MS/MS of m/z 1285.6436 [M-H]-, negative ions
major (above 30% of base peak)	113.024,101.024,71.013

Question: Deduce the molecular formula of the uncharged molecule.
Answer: C60H102O29
Question: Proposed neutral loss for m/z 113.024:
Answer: C55H96O26
Question: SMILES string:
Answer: CC(CCC(OC1OC(COC2OC(CO)C(O)C(O)C2O)C(O)C(O)C1OC1OC(CO)C(O)C(O)C1O)C(C)(C)O)C1CCC2(C)C3CC=C4C(CCC(OC5OC(CO)C(OC6OC(CO)C(O)C(O)C6O)C(O)C5O)C4(C)C)C3(C)C(O)CC12C
Question: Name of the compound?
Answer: Isomogroside V
Question: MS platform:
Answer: Orbitrap ID-X
Question: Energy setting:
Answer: merged NCE 20/45/60
